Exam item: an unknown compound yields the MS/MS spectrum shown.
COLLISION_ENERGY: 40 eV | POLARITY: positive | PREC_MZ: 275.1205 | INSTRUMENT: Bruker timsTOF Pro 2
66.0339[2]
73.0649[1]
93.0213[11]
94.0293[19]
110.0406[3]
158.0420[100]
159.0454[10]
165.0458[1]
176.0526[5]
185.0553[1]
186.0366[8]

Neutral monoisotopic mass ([M+H]+): 275.1205 - 1.0073 = 274.1132 Da
Accurate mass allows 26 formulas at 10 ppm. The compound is C12H16F2N2O3 (+1.2 ppm, 5 rings plus double bonds).
Fragment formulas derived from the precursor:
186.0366 C8H6F2NO2+, loss of C4H11NO
158.0420 C7H6F2NO+, loss of C5H11NO2
94.0293 C5H4NO+, loss of C7H13F2NO2
93.0213 C5H3NO+, loss of C7H14F2NO2
Which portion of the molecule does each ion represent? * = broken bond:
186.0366 *C(=O)c1cccc(OCC(F)F)n1
158.0420 *c1cccc(OCC(F)F)n1
94.0293 *Oc1cccc(*)n1
93.0213 *Oc1cccc(*)n1
Annotation: FC(F)COc1cccc(C(=O)NC(C)(C)CO)n1, C12H16F2N2O3
